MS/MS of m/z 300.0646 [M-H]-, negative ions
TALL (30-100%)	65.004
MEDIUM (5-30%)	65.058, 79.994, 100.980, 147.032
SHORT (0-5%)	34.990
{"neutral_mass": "301.0717", "candidate_formulas": "C13H16ClNO5 (+0.6 ppm), C12H13F2N3O2S (+7.4 ppm), C9H12ClN7O3 (+9.5 ppm); 49 CHNOPSFCl formulas within 10 ppm", "formula": "C13H16ClNO5", "precursor_ion": "C13H15ClNO5-", "smiles": "C(CN(CC1CCCO1)C(=O)c1ccc(Cl)o1)C(=O)O", "name": "3-[1-(5-chlorofuran-2-yl)-N-[(oxolan-2-yl)methyl]formamido]propanoic acid", "instrument": "Bruker timsTOF Pro 2", "collision_energy": "60 eV", "ccs": "171.7"}
